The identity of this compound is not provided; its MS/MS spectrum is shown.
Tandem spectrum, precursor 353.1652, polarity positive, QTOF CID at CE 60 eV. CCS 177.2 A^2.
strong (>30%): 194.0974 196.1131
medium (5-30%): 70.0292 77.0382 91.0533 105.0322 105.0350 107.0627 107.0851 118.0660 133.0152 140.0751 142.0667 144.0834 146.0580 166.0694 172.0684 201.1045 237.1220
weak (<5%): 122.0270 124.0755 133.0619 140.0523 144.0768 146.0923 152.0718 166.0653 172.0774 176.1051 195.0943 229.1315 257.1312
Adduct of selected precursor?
[M+Na]+
Molecular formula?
C16H24F2N2O3
Functional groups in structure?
amide; morpholine
Give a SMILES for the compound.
CCN(CC(F)F)C(=O)C1CC=CCC1C(=O)N1CCOCC1
